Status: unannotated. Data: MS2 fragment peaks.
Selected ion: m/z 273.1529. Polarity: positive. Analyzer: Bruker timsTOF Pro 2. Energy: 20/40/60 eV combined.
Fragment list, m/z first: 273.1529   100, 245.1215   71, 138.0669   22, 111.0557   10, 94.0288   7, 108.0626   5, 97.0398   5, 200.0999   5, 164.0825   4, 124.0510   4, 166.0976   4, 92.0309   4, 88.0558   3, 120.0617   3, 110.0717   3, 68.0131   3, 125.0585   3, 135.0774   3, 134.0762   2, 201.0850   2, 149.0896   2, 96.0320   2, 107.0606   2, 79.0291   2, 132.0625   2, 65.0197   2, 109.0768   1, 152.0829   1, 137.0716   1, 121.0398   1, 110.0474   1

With [M+H]+ as the ion type, we get M = 273.1529 - 1.0073 = 272.1456.
Tolerance 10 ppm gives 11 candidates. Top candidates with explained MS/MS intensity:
C12H18F2N4O +2.8 ppm, 97%
C10H23F2N2O2P -3.3 ppm, 65%
C14H24O3S +3.7 ppm, 57%
C12H21FN4S -5.4 ppm, 53%
C15H17FN4 +7.0 ppm, 55%
Consensus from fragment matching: C12H18F2N4O (+2.8 ppm error, RDBE 5).
Going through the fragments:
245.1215 C10H15F2N4O+, loss of ethylene (C2H4)
164.0825 C8H10N3O+, loss of C4H9F2N
138.0669 C6H8N3O+, loss of C6H11F2N
111.0557 C5H7N2O+, loss of C7H12F2N2
108.0626 C4H8F2N+, loss of C8H11N3O
97.0398 C4H5N2O+, loss of C8H14F2N2
94.0288 C5H4NO+, loss of C7H15F2N3
Candidate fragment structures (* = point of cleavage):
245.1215 *Oc1cc(N2CCN(CC(F)F)CC2)ncn1
138.0669 *N(*)c1cc(OCC)ncn1
111.0557 *COc1cc(*)ncn1
97.0398 *Oc1cc(*)ncn1
The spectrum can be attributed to 4-[4-(2,2-difluoroethyl)piperazin-1-yl]-6-ethoxypyrimidine, C12H18F2N4O, CCOc1cc(N2CCN(CC(F)F)CC2)ncn1.
